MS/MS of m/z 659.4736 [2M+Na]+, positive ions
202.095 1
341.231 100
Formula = C18H30N4O
Fragments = 341.231 C18H30N4NaO+
Smiles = CC1CC2CCCCC2N1C(=O)NCCc1ccn(C(C)C)n1
Instrument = Bruker timsTOF Pro 2
Collision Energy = 40 eV
Ccs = 259.1
